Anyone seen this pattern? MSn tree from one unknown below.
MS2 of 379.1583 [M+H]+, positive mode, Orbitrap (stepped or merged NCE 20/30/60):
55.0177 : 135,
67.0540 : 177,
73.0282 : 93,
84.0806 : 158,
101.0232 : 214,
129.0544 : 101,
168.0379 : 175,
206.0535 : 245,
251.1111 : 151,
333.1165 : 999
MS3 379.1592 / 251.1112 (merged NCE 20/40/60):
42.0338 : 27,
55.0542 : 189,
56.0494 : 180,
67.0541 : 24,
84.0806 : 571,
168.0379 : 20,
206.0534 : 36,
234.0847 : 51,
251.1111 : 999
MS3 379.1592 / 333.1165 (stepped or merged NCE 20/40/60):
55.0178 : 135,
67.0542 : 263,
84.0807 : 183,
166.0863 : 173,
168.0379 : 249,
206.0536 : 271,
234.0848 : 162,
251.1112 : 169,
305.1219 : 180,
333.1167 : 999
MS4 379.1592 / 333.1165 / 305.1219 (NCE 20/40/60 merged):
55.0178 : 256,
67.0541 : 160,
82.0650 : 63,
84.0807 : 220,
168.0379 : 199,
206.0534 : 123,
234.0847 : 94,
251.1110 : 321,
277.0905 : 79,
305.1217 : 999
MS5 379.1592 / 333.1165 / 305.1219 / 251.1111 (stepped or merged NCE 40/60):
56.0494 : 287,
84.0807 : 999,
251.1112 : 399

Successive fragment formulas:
C15H22F3N4O4+, minus C6H8O3 gives C9H14F3N4O+
C15H22F3N4O4+, minus C2H6O gives C13H16F3N4O3+, minus CO gives C12H16F3N4O2+, minus C3H2O gives C9H14F3N4O+
{"formula": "C15H21F3N4O4", "smiles": "CCOC(=O)CCC(=O)N1CCC(n2nc(C(F)(F)F)n(C)c2=O)CC1"}
